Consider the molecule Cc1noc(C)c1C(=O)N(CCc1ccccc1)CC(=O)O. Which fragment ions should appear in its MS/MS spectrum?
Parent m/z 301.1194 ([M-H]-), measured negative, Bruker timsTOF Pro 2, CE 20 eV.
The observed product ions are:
HIGH, 30-100%: 153.067, 301.118. MID, 5-30%: 96.045, 197.056, 257.129. LOW, 0-5%: 126.056, 137.049, 239.119.
CCS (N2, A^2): 174.4
